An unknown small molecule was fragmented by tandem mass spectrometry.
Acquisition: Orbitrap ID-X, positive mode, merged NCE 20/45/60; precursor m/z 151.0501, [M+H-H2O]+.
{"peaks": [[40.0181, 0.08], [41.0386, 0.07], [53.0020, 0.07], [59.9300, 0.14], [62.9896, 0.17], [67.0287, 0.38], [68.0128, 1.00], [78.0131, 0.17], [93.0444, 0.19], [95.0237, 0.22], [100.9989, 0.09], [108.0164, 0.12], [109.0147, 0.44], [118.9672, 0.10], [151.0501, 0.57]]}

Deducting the [M+H-H2O]+ adduct from the precursor gives 151.0501 + 17.0033 = 168.0534 Da.
At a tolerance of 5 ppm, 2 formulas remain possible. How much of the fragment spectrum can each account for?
C7H8N2O3 -0.6 ppm, 62%
Result: C7H8N2O3 explains the most MS/MS signal at -0.6 ppm, RDBE 5.
MS2 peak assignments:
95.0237 C4H3N2O+, loss of C3H4O
93.0444 C5H5N2+, loss of C2H2O2
67.0287 C3H3N2+, loss of C4H4O2
41.0386 C3H5+, loss of C4H2N2O2
Final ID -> C1CCn2nc(C(=O)O)cc2O1 | C7H8N2O3
